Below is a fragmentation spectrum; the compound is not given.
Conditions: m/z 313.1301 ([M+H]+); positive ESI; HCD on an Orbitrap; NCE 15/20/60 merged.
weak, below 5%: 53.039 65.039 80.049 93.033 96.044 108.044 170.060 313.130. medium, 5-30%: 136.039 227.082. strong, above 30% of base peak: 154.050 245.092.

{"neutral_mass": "312.1222", "precursor_ion": "C16H17N4O3+", "fragments": "245.092 C13H13N2O3+; 227.082 C13H11N2O2+; 136.039 C7H6NO2+; 80.049 C5H6N+; 65.039 C5H5+", "formula": "C16H16N4O3", "smiles": "Cn1cccc(C(=O)NCC(c2ccco2)n2cccn2)c1=O"}
